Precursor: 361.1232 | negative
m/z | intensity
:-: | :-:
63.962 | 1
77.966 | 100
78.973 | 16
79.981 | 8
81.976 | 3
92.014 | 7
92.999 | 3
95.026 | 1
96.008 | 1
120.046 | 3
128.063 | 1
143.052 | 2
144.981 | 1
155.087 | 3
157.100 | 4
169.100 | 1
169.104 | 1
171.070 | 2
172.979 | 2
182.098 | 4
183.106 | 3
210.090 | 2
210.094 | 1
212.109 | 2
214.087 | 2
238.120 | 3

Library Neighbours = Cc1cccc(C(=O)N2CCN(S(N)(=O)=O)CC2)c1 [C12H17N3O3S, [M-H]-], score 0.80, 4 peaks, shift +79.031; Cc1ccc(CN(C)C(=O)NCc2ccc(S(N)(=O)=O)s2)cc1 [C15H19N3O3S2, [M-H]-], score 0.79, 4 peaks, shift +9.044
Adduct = [M-H]-
Candidate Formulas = C18H28ClFS2 (-0.1 ppm), C18H22N2O4S (+1.2 ppm), C12H23N6O3PS (+4.1 ppm), C10H27ClN6O2S2 (-5.7 ppm), C15H23ClF4O3 (+9.1 ppm); 102 CHNOPSFCl formulas within 10 ppm
Formula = C18H22N2O4S
Name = N-cyclopropyl-N-{[4-(propan-2-yl)phenyl]methyl}-5-sulfamoylfuran-3-carboxamide
Smiles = CC(C)c1ccc(CN(C(=O)c2coc(S(N)(=O)=O)c2)C2CC2)cc1
Instrument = Bruker timsTOF Pro 2
Collision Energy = 60 eV
Ccs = 199.3
